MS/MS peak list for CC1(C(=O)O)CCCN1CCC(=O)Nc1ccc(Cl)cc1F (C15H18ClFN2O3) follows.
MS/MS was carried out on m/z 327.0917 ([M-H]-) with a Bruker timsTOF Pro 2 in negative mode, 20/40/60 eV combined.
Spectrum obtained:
intense [above 30% of base peak] at m/z 128.0719 [C6H10NO2-].
moderate [5-30%] at m/z 178.0066 [C9H5ClNO-] / 198.0127 [C9H6ClFNO-].
CCS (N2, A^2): 174.2
